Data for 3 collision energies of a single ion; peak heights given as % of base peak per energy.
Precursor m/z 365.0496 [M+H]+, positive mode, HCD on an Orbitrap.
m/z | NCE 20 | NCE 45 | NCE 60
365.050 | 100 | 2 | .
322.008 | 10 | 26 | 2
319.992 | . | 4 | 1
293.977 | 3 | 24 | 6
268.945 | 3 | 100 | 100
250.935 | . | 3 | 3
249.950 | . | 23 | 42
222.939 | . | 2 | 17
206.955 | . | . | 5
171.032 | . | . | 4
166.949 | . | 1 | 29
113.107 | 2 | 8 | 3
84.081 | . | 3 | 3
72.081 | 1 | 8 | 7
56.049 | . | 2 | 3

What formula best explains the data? C16H17BrN2O3
Best-matching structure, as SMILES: CCN1CCN(C(=O)c2cc3cc(Br)ccc3oc2=O)CC1
